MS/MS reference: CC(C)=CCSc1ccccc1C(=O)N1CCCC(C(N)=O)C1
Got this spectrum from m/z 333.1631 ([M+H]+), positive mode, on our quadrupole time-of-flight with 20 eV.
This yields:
112.0759;7 <C6H10NO+>
129.1026;27 <C6H13N2O+>
137.0053;6 <C7H5OS+>
163.0213;2 <C9H7OS+>
163.0581;6 <C10H11S+>
177.0736;2 <C11H13S+>
205.0684;8 <C12H13OS+>
248.0743;51 <C13H14NO2S+>
250.0702;3
265.1010;100 <C13H17N2O2S+>
267.0982;6
Ion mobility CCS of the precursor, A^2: 177.8
